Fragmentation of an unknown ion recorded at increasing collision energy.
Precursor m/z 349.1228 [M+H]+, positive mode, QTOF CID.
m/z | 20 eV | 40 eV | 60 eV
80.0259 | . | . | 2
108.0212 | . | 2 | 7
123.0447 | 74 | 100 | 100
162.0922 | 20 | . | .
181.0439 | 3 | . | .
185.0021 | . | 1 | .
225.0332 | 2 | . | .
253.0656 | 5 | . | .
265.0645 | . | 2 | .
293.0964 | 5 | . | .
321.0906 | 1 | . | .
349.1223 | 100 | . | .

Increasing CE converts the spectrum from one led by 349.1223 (C17H21N2O4S+) to one led by 123.0447 (C7H7O2+).
Label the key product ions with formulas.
162.0922 C10H12NO+; 123.0447 C7H7O2+
Give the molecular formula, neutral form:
C17H20N2O4S
Report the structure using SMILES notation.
CCOC(=O)c1sc(N(C(=O)c2ccc(CC)o2)C2CC2)nc1C
